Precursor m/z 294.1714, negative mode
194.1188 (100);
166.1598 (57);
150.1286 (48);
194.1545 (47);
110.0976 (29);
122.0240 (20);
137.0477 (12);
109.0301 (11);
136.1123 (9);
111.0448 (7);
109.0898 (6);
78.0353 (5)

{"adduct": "[M-H]-", "neutral_mass": "295.1784", "candidate_formulas": "C16H25NO4 (+1.1 ppm), C9H25N7O2S (-1.2 ppm), C14H27F2NOS (+1.8 ppm), C14H24F3NO2 (+9.4 ppm); 13 CHNOPSFCl formulas within 10 ppm", "formula": "C16H25NO4", "fragments": "194.1545 C12H20NO-, 194.1188 C11H16NO2-, 166.1598 C11H20N-, 150.1286 C10H16N-, 110.0976 C7H12N-", "rdbe": "5", "smiles": "Cc1cc(C(=O)N(CC(C)C)CC(C)(C)C)oc1C(=O)O", "instrument": "Bruker timsTOF Pro 2", "collision_energy": "40 eV", "ccs": "179.5"}
